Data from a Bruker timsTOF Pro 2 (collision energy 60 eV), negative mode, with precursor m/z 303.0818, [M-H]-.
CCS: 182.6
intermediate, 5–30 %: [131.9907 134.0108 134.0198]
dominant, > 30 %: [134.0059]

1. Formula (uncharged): C15H16N2O3S
2. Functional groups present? carboxylic acid, amide, benzene ring, piperidine, thiazole
3. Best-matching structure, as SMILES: O=C(O)CC1CCN(C(=O)c2ccc3ncsc3c2)CC1
